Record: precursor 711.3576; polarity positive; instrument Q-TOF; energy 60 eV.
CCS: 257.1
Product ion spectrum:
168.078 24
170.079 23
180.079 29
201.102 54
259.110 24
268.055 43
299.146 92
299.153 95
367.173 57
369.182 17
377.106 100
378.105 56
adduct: [2M+Na]+
formula: C18H24N4O3
smiles: c1(NC(=O)CCCC2CCOCC2)ccc(-n2cc(CO)nn2)cc1
